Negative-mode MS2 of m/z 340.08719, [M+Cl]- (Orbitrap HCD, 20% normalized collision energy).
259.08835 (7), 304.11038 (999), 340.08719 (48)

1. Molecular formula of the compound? C15H16FN3O3
2. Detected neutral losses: ClH (hydrogen chloride) to 304.11038
3. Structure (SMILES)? NC(=O)C1(O)CCN(C(=O)c2cc3c(F)cccc3[nH]2)CC1
